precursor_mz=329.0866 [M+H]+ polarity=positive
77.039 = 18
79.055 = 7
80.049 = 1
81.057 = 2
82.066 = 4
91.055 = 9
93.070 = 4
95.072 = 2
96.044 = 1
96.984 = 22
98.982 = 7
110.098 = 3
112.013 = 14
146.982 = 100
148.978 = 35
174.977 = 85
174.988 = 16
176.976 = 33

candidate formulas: C15H15ClF2N2O2 (+1.0 ppm), C16H10F2N4O2 (+6.5 ppm), C10H17F5O4S (+7.8 ppm); 84 CHNOPSFCl formulas within 10 ppm
formula: C15H15ClF2N2O2
smiles: O=C1CCC(NC(=O)c2c(F)ccc(F)c2Cl)C(C2CC2)N1
instrument: Bruker timsTOF Pro 2
collision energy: 60 eV
ccs: 171.9
